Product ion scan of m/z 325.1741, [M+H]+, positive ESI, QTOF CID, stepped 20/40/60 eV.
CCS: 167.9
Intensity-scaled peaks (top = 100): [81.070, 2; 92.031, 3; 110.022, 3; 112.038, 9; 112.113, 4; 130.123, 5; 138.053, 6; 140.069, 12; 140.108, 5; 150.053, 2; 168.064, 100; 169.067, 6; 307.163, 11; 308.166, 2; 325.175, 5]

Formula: C14H23F3N2O3
Groups: amide, alcohol, tertiary amine, morpholine, trifluoromethyl
Smiles: CN(CC1(O)CCCC1)C(=O)C1COCCN1CC(F)(F)F
Name: N-[(1-hydroxycyclopentyl)methyl]-N-methyl-4-(2,2,2-trifluoroethyl)morpholine-3-carboxamide
